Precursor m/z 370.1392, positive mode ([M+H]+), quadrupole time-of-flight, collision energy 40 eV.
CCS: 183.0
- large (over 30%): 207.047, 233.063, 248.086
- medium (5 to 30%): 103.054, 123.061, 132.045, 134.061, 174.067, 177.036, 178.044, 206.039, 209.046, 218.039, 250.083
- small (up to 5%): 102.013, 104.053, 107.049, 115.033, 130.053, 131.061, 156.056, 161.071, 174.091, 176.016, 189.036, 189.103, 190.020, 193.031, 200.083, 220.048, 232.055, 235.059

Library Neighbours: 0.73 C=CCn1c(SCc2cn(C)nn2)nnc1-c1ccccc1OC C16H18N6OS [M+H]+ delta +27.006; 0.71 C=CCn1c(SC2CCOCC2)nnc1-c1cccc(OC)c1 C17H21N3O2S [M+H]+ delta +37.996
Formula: C20H20FN3OS
Groups: methoxy, thioether, benzene ring, aryl fluoride
Smiles: n1(CC=C)c(SC(C)c2ccc(F)cc2)nnc1-c1ccccc1OC
Name: 3-{[1-(4-fluorophenyl)ethyl]sulfanyl}-5-(2-methoxyphenyl)-4-(prop-2-en-1-yl)-4H-1,2,4-triazole
